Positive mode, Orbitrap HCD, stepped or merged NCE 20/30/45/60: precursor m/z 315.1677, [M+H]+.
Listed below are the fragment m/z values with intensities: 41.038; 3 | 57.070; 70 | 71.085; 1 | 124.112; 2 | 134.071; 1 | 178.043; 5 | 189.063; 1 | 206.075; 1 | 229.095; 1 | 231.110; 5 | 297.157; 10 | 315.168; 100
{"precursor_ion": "C16H22F3N2O+", "neutral_losses": "H2O (water) to 297.157", "diagnostic_ions": "57.070 = butyl cation", "formula": "C16H21F3N2O", "rdbe": "6", "name": "2,2-dimethyl-N-[2-(1-pyrrolidinyl)-5-(trifluoromethyl)phenyl]propanamide", "smiles": "CC(C)(C)C(=O)Nc1cc(C(F)(F)F)ccc1N1CCCC1"}
